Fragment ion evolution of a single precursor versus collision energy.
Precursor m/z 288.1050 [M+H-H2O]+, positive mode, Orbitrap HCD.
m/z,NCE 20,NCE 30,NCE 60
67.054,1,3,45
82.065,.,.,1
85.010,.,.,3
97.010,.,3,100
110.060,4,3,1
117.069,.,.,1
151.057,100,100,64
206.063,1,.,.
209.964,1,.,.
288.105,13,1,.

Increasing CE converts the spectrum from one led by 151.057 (C9H11S+) to one led by 97.010 (C5H5S+).
Formula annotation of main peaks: 151.057 C9H11S+, 97.010 C5H5S+, 67.054 C5H7+
Write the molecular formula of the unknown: C16H19NO3S
Which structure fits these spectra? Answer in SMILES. O=C(NCC(O)c1ccoc1)C1(c2cccs2)CCCC1
